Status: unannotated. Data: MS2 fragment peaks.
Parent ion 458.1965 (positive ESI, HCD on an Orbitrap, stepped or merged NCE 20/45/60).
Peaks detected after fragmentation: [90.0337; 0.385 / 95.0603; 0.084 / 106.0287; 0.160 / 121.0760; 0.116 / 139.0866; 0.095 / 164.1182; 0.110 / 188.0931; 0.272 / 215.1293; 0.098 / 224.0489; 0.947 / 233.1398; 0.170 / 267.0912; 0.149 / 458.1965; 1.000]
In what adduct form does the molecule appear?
[M+H]+
Top-ranked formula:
C21H27N7O3S
Please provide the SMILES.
CC(C)n1nnc2cc(S(=O)(=O)N(C)CC(=O)N3CCN(c4ccccn4)CC3)ccc21
